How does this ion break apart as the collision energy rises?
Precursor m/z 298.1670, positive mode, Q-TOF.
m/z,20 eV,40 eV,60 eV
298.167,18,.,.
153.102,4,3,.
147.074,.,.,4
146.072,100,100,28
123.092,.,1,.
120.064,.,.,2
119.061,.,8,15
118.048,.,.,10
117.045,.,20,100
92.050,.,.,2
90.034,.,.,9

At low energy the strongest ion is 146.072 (C8H8N3+), but at high energy 117.045 (C7H5N2+) outgrows it.
adduct: [M+H]+
fragments: 146.072 C8H8N3+; 119.061 C7H7N2+; 117.045 C7H5N2+
formula: C16H19N5O
smiles: Cn1nccc1C1OCCC1CNc1cc2cc[nH]c2cn1
